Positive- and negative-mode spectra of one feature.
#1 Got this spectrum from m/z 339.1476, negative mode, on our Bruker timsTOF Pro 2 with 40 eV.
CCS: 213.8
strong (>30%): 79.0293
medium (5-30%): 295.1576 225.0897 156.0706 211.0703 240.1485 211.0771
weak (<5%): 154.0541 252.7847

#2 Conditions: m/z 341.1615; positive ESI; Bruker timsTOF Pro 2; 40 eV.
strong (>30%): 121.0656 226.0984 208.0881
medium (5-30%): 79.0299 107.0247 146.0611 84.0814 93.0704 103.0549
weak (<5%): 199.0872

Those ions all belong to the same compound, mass 340.1549 from 339.1476 as [M-H]-, 340.1542 from 341.1615 as [M+H]+.
1. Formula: C18H20N4O3
2. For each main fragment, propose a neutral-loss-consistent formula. from the [M-H]- precursor, 295.1576 C17H19N4O-; 156.0706 C10H8N2-; 154.0541 C10H6N2-; 79.0293 C4H3N2-
3. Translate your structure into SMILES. C(=O)(Nc1ccc(CCN2CCCC2)cc1)c1cnc(C(=O)O)cn1
